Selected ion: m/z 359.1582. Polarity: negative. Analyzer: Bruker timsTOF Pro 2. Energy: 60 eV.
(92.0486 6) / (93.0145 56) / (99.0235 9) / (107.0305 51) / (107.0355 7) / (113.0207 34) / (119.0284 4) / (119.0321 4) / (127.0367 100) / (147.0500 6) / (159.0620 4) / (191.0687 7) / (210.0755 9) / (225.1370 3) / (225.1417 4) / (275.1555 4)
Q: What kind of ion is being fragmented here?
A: [M-H]-
Q: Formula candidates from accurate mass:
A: C20H22F2N2O2 (+1.5 ppm), C18H27F2O3P (-3.1 ppm), C17H26ClF5 (+3.2 ppm); 71 CHNOPSFCl formulas within 10 ppm
Q: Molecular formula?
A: C20H22F2N2O2
Q: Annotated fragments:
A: 191.0687 C12H9F2-, 159.0620 C11H8F-, 127.0367 C7H5F2-, 113.0207 C6H3F2-, 107.0305 C7H4F-, 99.0235 C8H3-, 93.0145 C6H2F-, 92.0486 C6H6N-
Q: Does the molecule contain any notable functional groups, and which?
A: carboxylic acid; tertiary amine; benzene ring; pyridine; piperidine; aryl fluoride
Q: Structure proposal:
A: C1CN(Cc2ncccc2C(=O)O)CCC1CCc1ccc(F)cc1F
